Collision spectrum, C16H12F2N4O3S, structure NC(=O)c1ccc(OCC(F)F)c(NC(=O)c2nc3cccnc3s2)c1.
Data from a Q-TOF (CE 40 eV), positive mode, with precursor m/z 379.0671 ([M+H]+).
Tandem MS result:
162.996 | 100
226.031 | 80
135.002 | 78
137.017 | 20
280.018 | 8
361.056 | 8
297.021 | 8
181.007 | 7
200.052 | 7
162.018 | 4
243.058 | 4
153.011 | 3
Ion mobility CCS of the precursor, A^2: 192.5
